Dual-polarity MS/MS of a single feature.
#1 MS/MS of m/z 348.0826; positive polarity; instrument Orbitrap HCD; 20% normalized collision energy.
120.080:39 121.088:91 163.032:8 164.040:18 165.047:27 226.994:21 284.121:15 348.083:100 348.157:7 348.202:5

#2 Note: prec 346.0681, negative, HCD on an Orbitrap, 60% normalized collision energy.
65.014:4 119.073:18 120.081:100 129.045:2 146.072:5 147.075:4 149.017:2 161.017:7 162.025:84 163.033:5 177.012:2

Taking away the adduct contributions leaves 347.0753 from 348.0826 as [M+H]+; 347.0754 from 346.0681 as [M-H]-.
Question: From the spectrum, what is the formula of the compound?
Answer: C16H17N3O2S2
Question: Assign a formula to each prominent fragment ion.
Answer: from the [M-H]- precursor, 163.033 C8H7N2S-; 162.025 C8H6N2S-; 161.017 C8H5N2S-; 120.081 C8H10N-; 119.073 C8H9N-
Question: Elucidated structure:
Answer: CCc1ccc(NS(=O)(=O)c2cc(-c3ccn[nH]3)sc2C)cc1
